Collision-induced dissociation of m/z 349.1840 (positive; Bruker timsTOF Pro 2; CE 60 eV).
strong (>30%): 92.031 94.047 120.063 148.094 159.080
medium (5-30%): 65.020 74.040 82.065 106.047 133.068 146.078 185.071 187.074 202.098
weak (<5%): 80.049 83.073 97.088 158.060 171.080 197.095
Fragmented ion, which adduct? [M+H]+
Composition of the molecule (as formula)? C18H22F2N4O
Output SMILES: COc1ccc(-c2ccnc(NC3CCN(CC(F)F)CC3)n2)cc1
Name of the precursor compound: N-[1-(2,2-difluoroethyl)piperidin-4-yl]-4-(4-methoxyphenyl)pyrimidin-2-amine
